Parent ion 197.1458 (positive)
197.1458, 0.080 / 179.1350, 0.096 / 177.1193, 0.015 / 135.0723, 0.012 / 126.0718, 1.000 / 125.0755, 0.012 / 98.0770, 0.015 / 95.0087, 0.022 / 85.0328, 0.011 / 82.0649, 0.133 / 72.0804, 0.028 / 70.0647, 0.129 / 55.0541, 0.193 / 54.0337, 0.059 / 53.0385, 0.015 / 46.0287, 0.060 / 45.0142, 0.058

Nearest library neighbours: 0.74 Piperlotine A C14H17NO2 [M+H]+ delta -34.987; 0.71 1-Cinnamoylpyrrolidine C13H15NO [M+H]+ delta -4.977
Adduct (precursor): [M+H-H2O]+
Chemical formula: C9H19BN2O3
Diagnostic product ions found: 72.0804 = valine immonium; 70.0647 = pyrrolinium (proline/pyrrolidine immonium)
Structure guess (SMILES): CC(C)C(N)C(=O)N1CCCC1B(O)O
Name: Talabostat
Which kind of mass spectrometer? Orbitrap ID-X, MSn scans merged into one pseudo-MS2
CE: stepped or merged NCE 20/30/40/60
